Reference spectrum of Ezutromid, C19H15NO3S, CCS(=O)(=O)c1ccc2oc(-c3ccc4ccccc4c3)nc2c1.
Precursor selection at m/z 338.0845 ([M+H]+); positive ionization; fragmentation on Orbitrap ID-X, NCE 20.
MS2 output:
• 70.065 11
• 86.096 4
• 120.080 4
• 310.053 2
• 338.085 100
